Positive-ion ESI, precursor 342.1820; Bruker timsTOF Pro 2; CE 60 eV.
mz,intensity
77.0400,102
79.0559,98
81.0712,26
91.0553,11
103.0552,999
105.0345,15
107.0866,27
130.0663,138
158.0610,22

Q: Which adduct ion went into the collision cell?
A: [M+H]+
Q: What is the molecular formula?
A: C19H23N3O3
Q: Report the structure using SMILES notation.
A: O=C(NCc1coc(-c2ccccc2)n1)NC1C2CCC(C2)C1CO
Q: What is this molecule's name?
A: 3-[3-(hydroxymethyl)bicyclo[2.2.1]heptan-2-yl]-1-[(2-phenyl-1,3-oxazol-4-yl)methyl]urea
